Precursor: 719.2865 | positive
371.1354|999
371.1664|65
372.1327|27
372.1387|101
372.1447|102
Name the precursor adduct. [2M+Na]+
Monoisotopic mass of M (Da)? 348.1474
Formula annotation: C21H20N2O3
From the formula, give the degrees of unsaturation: 13
Which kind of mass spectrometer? Bruker timsTOF Pro 2
Energy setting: 60 eV
Collision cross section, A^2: 268.9
